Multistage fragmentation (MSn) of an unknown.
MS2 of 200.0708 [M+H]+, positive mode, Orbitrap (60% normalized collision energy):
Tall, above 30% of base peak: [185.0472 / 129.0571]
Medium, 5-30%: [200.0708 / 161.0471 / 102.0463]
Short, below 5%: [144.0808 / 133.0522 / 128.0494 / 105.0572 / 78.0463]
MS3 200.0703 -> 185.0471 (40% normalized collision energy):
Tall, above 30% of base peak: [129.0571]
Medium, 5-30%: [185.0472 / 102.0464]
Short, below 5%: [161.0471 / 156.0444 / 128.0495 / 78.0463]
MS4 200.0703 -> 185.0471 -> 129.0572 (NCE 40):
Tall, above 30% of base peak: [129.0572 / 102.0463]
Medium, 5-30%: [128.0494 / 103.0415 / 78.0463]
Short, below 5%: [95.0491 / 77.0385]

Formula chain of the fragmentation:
C12H10NO2+ -(CH3)-> C11H7NO2+ -(C2O2)-> C9H7N+
1. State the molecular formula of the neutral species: C12H9NO2
2. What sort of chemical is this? Furanoquinolines
3. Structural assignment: COc1c2ccccc2nc2occc12
4. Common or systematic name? Dictamnine
